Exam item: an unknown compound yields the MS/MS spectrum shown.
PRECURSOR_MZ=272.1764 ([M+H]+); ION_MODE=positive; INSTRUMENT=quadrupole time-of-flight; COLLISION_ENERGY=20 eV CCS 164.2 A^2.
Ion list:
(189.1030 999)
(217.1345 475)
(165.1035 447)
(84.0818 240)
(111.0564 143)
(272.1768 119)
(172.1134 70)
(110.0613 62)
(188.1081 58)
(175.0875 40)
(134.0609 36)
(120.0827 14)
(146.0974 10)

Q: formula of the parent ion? C16H22N3O+. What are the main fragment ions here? 217.1345 C13H17N2O+, 189.1030 C11H13N2O+, 165.1035 C9H13N2O+, 111.0564 C5H7N2O+, 84.0818 C5H10N+. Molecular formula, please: C16H21N3O. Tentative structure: C#CCNC(=O)N1CCC(Nc2cccc(C)c2)CC1.
